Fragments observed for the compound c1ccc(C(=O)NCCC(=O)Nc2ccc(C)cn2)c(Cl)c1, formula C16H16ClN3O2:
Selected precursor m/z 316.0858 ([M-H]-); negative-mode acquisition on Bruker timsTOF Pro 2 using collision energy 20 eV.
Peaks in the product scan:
107.060 238
107.064 124
161.072 999
316.087 41
